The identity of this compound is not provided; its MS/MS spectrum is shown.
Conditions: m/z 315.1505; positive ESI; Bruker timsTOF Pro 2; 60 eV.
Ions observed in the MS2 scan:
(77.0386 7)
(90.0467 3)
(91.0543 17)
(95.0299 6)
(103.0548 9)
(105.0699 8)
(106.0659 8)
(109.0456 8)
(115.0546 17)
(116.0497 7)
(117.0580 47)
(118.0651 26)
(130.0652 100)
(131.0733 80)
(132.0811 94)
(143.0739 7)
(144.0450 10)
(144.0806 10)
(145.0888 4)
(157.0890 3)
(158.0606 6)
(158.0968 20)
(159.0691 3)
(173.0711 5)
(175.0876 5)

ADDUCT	[M+H]+
FRAGMENTS	132.0811 C9H10N+, 131.0733 C9H9N+, 130.0652 C9H8N+
FORMULA	C18H19FN2O2
RDBE	10
SMILES	NC(=O)c1cccc2c1CCCN2CCOc1ccc(F)cc1
NAME	1-[2-(4-fluorophenoxy)ethyl]-1,2,3,4-tetrahydroquinoline-5-carboxamide
